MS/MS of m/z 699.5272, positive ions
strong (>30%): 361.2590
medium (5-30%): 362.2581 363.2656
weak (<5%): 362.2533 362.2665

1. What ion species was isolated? [2M+Na]+
2. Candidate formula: C18H34N4O2
3. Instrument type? Bruker timsTOF Pro 2
4. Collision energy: 20 eV
5. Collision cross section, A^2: 280.1
